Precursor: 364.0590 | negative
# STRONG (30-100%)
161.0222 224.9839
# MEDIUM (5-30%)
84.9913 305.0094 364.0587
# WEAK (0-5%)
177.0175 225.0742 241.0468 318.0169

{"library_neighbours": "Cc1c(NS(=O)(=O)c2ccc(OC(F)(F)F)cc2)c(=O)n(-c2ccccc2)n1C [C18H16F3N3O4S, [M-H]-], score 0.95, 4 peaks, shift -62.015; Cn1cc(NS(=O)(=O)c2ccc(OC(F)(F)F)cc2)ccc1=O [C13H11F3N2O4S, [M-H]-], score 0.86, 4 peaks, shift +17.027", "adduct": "[M-H]-", "formula": "C13H14F3N3O4S", "fragments": "224.9839 C7H4F3O3S-; 161.0222 C7H4F3O-; 84.9913 CF3O-", "rdbe": "7", "groups": "methoxy; sulfonamide; benzene ring; pyrazole; trifluoromethyl", "smiles": "COCCn1cc(NS(=O)(=O)c2ccc(OC(F)(F)F)cc2)cn1", "name": "N-[1-(2-methoxyethyl)-1H-pyrazol-4-yl]-4-(trifluoromethoxy)benzene-1-sulfonamide", "instrument": "Bruker timsTOF Pro 2", "collision_energy": "40 eV", "ccs": "177.7"}
